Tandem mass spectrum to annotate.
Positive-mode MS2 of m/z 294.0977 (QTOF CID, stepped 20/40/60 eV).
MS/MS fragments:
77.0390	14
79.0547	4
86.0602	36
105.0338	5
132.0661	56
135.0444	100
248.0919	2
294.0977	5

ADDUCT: [M+H]+
FORMULA: C14H15NO6
SMILES: O=C(O)C1COCCN1C(=O)Cc1ccc2c(c1)OCO2
